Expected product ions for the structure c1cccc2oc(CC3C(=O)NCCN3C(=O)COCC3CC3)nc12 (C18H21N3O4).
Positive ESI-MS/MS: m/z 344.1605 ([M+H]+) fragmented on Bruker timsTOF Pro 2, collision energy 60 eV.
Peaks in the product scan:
172.0397 54 C10H6NO2+
171.0560 6 C10H7N2O+
158.0587 5
146.0601 9 C9H8NO+
144.0449 100 C9H6NO+
134.0609 51 C8H8NO+
133.0526 4 C8H7NO+
118.0657 2 C8H8N+
116.0500 15 C8H6N+
102.0555 7 C4H8NO2+
102.0343 5 C7H4N+
99.0560 20 C4H7N2O+
93.0340 24 C6H5O+
89.0389 5
71.0612 4 C3H7N2+
